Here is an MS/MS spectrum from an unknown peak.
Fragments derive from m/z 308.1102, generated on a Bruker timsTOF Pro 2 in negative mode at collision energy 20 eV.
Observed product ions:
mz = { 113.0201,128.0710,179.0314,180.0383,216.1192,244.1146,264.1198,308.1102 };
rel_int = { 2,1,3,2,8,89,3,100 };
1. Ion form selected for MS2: [M-H]-
2. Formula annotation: C16H17F2NO3
3. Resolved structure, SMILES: O=C(O)C1CCCCN1C(=O)C1CC1c1ccc(F)cc1F
